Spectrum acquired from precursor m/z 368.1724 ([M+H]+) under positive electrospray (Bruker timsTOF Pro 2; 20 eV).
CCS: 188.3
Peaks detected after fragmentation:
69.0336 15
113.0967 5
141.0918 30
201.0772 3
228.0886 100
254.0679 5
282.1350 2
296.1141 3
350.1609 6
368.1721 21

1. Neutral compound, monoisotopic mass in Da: 367.1644
2. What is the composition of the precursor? C19H22N5O3+
3. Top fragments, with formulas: 228.0886 C11H10N5O+; 141.0918 C8H13O2+; 69.0336 C4H5O+
4. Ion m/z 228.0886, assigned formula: C11H10N5O+
5. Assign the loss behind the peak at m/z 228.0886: C8H12O2
6. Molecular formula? C19H21N5O3
7. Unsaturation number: 12
8. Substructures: amide; benzene ring; pyrazole; pyrimidine
9. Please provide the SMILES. C1(C(C)C)OCCC1C(=O)Nc1ccccc1-n1ncc2c(=O)[nH]cnc21
